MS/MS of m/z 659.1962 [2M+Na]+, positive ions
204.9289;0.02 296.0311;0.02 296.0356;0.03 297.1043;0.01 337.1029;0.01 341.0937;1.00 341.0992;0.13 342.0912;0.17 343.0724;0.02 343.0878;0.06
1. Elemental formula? C16H18N2O3S
2. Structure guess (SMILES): CCNC(=O)c1c(NC(=O)c2ccco2)sc2c1CCCC2
3. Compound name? N-[3-(ethylcarbamoyl)-4,5,6,7-tetrahydro-1-benzothiophen-2-yl]furan-2-carboxamide
4. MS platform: Bruker timsTOF Pro 2
5. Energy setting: 40 eV
6. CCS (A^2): 248.9
